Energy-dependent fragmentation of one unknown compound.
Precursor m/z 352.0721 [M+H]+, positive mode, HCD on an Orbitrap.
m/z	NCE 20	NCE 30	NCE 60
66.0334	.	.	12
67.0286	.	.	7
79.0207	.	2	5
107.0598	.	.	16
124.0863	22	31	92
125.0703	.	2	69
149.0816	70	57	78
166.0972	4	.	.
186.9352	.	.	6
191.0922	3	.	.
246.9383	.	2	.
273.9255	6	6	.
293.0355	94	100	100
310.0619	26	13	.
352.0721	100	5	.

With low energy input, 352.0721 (C15H16Cl2N5O+) is the prominent product ion; with high energy input, 293.0355 (C13H11Cl2N4+) is.
Fragments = 310.0619 C13H14Cl2N5+; 293.0355 C13H11Cl2N4+; 149.0816 C7H9N4+; 124.0863 C6H10N3+; 107.0598 C6H7N2+
Formula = C15H15Cl2N5O
Smiles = CC(=O)N=C(Nc1nc(C)cc(C)n1)Nc1ccc(Cl)cc1Cl
